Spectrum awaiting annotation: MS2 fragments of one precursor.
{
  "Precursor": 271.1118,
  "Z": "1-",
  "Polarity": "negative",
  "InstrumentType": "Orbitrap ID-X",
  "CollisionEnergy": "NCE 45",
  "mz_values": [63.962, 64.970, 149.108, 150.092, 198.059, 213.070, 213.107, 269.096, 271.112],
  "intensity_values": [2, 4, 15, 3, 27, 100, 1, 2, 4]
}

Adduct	[M-H]-
Neutral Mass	272.1195
Precursor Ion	C12H19N2O3S-
Fragments	213.070 C9H13N2O2S-, 198.059 C9H12NO2S-, 64.970 HO2S-
Formula	C12H20N2O3S
Rdbe	4
Groups	alcohol, sulfonamide, pyridine
Smiles	CC(O)CNS(=O)(=O)c1ccc(C(C)(C)C)nc1
